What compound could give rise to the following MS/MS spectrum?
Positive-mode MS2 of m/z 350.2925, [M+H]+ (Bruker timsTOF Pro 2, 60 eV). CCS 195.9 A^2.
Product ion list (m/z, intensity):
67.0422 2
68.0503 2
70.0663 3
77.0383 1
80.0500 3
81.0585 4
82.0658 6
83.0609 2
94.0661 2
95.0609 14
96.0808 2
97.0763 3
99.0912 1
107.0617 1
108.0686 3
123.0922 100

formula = C19H35N5O
smiles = CCc1nn(C)cc1CN1CCN(CC2CN(C(C)C)CCO2)CC1
